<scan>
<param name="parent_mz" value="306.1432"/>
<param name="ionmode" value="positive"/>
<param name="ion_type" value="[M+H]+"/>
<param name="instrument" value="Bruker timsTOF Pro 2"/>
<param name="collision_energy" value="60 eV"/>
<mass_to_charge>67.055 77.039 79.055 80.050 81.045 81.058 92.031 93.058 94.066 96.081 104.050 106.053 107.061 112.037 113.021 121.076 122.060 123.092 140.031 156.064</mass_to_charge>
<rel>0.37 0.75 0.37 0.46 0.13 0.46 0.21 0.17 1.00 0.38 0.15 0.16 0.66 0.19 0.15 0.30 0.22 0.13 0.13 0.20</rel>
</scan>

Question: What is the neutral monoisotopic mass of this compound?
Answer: 305.1351
Question: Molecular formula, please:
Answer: C13H18F3N3O2
Question: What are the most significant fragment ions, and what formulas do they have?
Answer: 156.064 C5H9F3NO+, 121.076 C7H9N2+, 112.037 C3H5F3N+, 107.061 C6H7N2+, 106.053 C6H6N2+
Question: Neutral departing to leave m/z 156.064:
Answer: C8H10N2O
Question: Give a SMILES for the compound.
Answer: CCN(CC(O)C(F)(F)F)C(=O)c1cncnc1C(C)C
